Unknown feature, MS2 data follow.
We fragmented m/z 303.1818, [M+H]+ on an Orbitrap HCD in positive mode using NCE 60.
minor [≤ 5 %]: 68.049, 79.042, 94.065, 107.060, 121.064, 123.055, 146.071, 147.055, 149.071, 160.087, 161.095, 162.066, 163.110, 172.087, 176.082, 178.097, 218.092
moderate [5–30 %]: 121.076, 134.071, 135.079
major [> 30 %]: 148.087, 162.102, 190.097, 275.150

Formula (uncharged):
C16H22N4O2
Structure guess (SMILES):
O=C(NC1CC1)C1CN(c2cc(C3CCC3)ncn2)CCO1
